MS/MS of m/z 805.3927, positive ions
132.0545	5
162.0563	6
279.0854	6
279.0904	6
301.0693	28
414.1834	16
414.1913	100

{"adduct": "[2M+Na]+", "neutral_mass": "391.2008", "formula": "C22H25N5O2", "fragments": "162.0563 C9H8NO2+; 132.0545 C7H6N3+", "smiles": "n1nc(CNC(=O)c2ccccc2C(=O)N(C)C2CCCCC2)n2ccccc12", "instrument": "Bruker timsTOF Pro 2", "collision_energy": "60 eV", "ccs": "276.7"}
